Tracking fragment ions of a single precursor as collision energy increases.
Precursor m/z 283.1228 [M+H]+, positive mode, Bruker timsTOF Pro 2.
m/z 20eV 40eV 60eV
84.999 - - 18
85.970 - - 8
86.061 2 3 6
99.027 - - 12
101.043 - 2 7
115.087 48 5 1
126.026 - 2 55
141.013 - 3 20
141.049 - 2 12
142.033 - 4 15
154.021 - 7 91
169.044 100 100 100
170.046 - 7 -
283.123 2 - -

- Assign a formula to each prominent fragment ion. 169.044 C7H9N2OS+; 154.021 C6H6N2OS+; 141.049 C6H9N2S+; 141.013 C5H5N2OS+; 126.026 C5H6N2S+; 115.087 C5H11N2O+
- Anyone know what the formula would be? C12H18N4O2S
- Top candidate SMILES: CCc1nc(NC(=O)N2CC(C)(C(N)=O)C2)sc1C
